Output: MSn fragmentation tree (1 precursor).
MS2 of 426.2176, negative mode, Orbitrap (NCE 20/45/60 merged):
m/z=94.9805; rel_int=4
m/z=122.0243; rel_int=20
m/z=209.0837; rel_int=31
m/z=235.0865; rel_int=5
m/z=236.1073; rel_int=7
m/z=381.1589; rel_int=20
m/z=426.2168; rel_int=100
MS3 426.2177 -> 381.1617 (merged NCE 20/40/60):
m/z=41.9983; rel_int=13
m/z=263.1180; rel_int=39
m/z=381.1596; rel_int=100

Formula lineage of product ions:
C27H28N3O2- -(C2H7N)-> C25H21N2O2-
adduct	[M-H]-
formula	C27H29N3O2
smiles	Cc1ccccc1C(=O)Nc1ccc(C(=O)N2CCCC(N(C)C)c3ccccc32)cc1
name	Mozavaptan
